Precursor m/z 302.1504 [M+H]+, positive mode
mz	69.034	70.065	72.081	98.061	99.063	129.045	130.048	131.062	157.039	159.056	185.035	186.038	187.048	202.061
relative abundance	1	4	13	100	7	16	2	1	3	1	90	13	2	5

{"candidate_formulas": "C16H19N3O3 (+1.6 ppm), C14H21F2N3S (+2.3 ppm), C14H18F3N3O (+9.7 ppm); 31 CHNOPSFCl formulas within 10 ppm", "formula": "C16H19N3O3", "diagnostic_ions": "70.065 = pyrrolinium (proline/pyrrolidine immonium)", "smiles": "CCOC(=O)c1[nH]c2ccccc2c1NC(=O)N1CCCC1", "instrument": "Bruker timsTOF Pro 2", "collision_energy": "40 eV", "ccs": "171.4"}
